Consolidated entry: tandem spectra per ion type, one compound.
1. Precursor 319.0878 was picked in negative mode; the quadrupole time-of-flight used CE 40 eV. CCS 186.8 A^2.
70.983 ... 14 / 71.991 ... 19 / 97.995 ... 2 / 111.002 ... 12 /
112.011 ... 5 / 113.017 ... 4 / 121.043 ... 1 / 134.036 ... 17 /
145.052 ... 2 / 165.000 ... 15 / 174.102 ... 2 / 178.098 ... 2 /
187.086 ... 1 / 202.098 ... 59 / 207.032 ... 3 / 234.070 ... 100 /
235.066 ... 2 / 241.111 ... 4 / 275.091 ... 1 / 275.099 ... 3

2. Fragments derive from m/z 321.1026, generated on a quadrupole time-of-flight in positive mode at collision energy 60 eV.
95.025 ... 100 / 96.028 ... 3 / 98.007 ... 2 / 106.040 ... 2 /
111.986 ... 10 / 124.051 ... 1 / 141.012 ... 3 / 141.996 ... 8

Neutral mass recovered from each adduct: 320.0951 from 319.0878 as [M-H]-, 320.0953 from 321.1026 as [M+H]+.
Formula	C14H16N4O3S
Fragments	from the [M-H]- precursor, 134.036 C6H4N3O-, 113.017 C4H5N2S-, 112.011 C4H4N2S-, 111.002 C4H3N2S-
Smiles	O=C(O)c1csc(CNC(=O)c2ccnn2C2CCCC2)n1
